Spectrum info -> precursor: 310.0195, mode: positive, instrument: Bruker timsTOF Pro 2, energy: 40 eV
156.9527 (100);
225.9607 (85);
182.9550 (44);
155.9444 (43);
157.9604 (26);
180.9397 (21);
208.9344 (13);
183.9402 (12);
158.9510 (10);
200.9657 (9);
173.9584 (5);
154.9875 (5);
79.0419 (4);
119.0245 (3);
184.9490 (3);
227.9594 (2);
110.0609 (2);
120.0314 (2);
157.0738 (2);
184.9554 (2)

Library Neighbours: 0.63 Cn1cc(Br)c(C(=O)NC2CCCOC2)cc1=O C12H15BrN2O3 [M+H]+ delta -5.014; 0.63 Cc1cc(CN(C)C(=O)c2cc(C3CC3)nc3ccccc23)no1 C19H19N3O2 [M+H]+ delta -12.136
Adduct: [M+H]+
Formula: C12H12BrN3O2
Fragments: 225.9607 C7H5BrN3O+; 208.9344 C7H2BrN2O+; 157.9604 C5H5BrN+; 156.9527 C5H4BrN+; 155.9444 C5H3BrN+
Rdbe: 8
Groups: pyridine; aryl bromide
Smiles: Brc1cncc(-c2nc(C3CCOCC3)no2)c1
